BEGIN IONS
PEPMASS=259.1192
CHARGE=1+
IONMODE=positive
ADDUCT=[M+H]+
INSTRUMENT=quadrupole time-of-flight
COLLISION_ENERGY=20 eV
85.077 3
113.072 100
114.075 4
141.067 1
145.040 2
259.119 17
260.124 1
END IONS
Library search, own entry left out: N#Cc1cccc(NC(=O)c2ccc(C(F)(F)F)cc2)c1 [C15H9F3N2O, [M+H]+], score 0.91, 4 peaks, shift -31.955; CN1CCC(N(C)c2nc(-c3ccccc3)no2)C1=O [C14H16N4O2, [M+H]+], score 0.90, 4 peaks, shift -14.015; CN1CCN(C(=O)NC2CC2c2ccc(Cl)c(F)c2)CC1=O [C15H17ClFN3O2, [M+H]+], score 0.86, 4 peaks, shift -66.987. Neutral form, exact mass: 258.1117. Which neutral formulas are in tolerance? C13H14N4O2 (+1.0 ppm), C13H22OS2 (+2.8 ppm), C11H19N2O3P (-5.4 ppm), C7H19ClN4O4 (+9.5 ppm); 17 CHNOPSFCl formulas within 10 ppm. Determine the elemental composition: C13H14N4O2. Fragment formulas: 113.072 C5H9N2O+. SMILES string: CN1CCN(c2nc(-c3ccccc3)no2)CC1=O.
